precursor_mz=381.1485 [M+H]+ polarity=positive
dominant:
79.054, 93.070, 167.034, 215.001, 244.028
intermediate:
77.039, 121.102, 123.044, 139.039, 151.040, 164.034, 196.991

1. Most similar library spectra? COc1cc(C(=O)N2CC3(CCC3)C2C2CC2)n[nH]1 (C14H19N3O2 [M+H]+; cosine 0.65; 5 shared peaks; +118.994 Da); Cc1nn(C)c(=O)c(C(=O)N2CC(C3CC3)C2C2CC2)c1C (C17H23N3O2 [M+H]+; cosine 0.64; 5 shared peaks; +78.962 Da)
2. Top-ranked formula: C18H24N2O5S
3. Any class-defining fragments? 77.039 = phenyl
4. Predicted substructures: amide; methoxy; sulfonamide; benzene ring
5. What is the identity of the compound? 3-{1-cyclopropyl-2-azaspiro[3.3]heptane-2-carbonyl}-2,4-dimethoxybenzene-1-sulfonamide
6. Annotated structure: C(=O)(c1c(OC)ccc(S(N)(=O)=O)c1OC)N1CC2(CCC2)C1C1CC1
7. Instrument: Bruker timsTOF Pro 2
8. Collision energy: 40 eV
9. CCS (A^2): 186.8
